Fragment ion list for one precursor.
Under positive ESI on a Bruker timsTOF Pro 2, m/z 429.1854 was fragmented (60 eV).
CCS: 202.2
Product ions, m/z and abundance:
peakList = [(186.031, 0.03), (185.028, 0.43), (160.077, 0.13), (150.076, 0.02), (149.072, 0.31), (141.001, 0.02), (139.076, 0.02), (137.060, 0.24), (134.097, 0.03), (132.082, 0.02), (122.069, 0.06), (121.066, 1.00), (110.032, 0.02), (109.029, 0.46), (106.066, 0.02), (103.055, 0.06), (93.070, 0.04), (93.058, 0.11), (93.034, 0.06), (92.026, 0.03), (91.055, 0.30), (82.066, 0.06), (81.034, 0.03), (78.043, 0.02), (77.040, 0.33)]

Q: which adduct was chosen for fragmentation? [M+H]+
Molecular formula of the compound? C23H28N2O4S
SMILES: C=CCN(C(=O)C1CCN(S(=O)(=O)c2ccc(OCC)cc2)CC1)c1ccccc1
Name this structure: 1-(4-ethoxybenzenesulfonyl)-N-phenyl-N-(prop-2-en-1-yl)piperidine-4-carboxamide
